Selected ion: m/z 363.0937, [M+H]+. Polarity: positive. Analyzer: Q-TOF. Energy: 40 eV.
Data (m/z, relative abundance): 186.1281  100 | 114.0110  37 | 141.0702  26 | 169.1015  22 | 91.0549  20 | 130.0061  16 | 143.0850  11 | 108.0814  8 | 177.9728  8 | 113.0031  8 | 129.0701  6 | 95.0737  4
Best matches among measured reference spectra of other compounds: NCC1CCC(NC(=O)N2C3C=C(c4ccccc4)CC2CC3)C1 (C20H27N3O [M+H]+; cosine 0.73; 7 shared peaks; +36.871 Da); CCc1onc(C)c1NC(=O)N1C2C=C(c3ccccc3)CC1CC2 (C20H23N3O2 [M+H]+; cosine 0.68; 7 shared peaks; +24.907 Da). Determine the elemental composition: C18H19ClN2O2S. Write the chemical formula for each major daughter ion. 186.1281 C13H16N+, 177.9728 C5H5ClNO2S+, 169.1015 C13H13+, 143.0850 C11H11+, 141.0702 C11H9+, 114.0110 C5H5ClN+, 108.0814 C7H10N+, 91.0549 C7H7+. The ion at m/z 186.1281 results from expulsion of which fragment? C5H4ClNO2S. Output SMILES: O=S(=O)(c1cncc(Cl)c1)N1CC(c2ccccc2)C2(CCC2)C1.
